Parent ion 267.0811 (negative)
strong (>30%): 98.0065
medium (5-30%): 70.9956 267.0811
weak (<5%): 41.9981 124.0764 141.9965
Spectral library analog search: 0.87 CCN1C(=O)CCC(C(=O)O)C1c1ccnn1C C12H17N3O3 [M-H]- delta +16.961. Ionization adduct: [M-H]-. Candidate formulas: C12H16N2O3S (+0.8 ppm), C20H12O (-1.6 ppm), C13H9FN6 (+4.1 ppm); 14 CHNOPSFCl formulas within 5 ppm. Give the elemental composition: C12H16N2O3S. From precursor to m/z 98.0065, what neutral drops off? C8H11NO3. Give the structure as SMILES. Cc1ncsc1C(=O)N1CCC(CC(=O)O)CC1. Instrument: Orbitrap ID-X. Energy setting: 30% (normalized).
